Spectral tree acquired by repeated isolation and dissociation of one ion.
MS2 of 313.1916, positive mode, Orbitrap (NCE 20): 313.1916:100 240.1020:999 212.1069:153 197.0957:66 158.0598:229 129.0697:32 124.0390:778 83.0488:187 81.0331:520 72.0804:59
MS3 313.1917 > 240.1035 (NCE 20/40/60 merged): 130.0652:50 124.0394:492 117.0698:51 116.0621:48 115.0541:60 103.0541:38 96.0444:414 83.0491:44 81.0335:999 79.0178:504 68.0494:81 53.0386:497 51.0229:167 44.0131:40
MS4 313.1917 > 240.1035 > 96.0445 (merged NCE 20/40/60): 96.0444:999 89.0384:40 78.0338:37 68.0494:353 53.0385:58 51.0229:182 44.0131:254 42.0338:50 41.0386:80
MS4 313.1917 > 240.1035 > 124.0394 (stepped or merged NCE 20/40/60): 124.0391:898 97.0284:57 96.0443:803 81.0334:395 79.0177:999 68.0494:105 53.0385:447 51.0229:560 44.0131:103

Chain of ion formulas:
C19H25N2O2+ -(C4H11N)-> C15H14NO2+ -(C10H8O)-> C5H6NO+
C19H25N2O2+ -(C4H11N)-> C15H14NO2+ -(C9H8)-> C6H6NO2+
Ion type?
[M+H]+
Elemental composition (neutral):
C19H24N2O2
Assigned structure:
CCN(CC)Cc1ccc(C(=O)NC2Cc3ccccc3C2)o1
